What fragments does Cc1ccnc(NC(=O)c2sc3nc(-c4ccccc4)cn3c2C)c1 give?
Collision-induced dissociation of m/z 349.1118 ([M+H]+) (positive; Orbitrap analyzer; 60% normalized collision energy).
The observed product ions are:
TALL: [215.064]
MEDIUM: [73.010 110.060 135.055 143.060 169.076 188.053 213.048 241.043]
SHORT: [91.054 146.084 173.071]
